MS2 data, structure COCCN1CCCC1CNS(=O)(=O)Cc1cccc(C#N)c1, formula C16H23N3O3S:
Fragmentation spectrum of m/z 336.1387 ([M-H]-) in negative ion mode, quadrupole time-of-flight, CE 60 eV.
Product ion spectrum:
strong (>30%): 63.9633 64.9707
medium (5-30%): 78.9744 91.9838
weak (<5%): 102.0357 116.0499
CCS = 181.1
